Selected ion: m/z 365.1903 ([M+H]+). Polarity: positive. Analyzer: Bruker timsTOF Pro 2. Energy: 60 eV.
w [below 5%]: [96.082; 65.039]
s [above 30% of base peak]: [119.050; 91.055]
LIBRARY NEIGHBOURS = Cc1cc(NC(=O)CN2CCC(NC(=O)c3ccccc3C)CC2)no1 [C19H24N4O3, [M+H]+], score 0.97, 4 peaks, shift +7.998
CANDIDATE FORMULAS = C16H29FN2O4S (-0.5 ppm), C19H25F5O (+1.3 ppm), C19H28N2O3S (+2.6 ppm), C17H30F2N2S2 (+3.2 ppm); 56 CHNOPSFCl formulas within 10 ppm
FORMULA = C19H28N2O3S
SMILES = Cc1cccc(C(=O)N2CCCC(N(C3CCC3)S(C)(=O)=O)CC2)c1
